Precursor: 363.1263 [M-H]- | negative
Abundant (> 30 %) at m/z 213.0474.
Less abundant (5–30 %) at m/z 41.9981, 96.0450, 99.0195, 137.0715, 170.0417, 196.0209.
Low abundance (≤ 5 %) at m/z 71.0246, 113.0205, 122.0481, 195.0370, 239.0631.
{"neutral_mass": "364.1347", "formula": "C17H18F2N4O3", "fragments": "137.0715 C7H9N2O-; 99.0195 C3H3N2O2-; 41.9981 CNO-", "diagnostic_ions": "41.9981 = cyanate", "groups": "amide, benzene ring, piperidine, aryl fluoride", "smiles": "Cc1noc(C2CCCN(C(=O)CNC(=O)c3ccc(F)c(F)c3)C2)n1", "instrument": "Orbitrap ID-X", "collision_energy": "30% (normalized)"}
